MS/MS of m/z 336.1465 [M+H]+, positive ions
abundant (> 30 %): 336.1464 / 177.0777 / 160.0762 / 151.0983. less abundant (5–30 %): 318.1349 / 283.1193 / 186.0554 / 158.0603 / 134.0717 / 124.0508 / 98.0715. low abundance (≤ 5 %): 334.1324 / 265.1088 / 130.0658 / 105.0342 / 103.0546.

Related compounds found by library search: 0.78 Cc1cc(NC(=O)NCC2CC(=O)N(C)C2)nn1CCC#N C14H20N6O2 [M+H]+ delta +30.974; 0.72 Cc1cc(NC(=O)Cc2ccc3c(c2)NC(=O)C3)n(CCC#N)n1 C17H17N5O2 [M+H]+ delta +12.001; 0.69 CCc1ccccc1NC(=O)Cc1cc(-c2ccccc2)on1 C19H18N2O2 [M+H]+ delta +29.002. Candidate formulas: C16H22N3O3P (-2.0 ppm), C18H17N5O2 (+3.0 ppm), C12H25ClF3N3S (-5.2 ppm), C13H15F2N9 (-7.8 ppm); 47 CHNOPSFCl formulas within 10 ppm. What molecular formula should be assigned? C18H17N5O2. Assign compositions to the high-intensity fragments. 177.0777 C8H9N4O+, 160.0762 C10H10NO+, 151.0983 C7H11N4+. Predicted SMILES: Cc1cc(NC(=O)Cc2coc(-c3ccccc3)n2)n(CCC#N)n1. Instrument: Bruker timsTOF Pro 2. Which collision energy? 20 eV. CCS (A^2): 179.6.
